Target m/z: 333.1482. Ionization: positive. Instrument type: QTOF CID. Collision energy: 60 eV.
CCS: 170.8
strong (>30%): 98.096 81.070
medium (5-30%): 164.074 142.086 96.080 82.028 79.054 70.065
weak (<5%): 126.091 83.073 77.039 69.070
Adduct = [M+H]+
Neutral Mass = 332.1406
Precursor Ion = C14H25N2O5S+
Formula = C14H24N2O5S
Rdbe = 4
Groups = carboxylic acid, sulfone, urea, piperidine
Smiles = CC1CC(C(=O)O)CN(C(=O)NCC2CCCCS2(=O)=O)C1
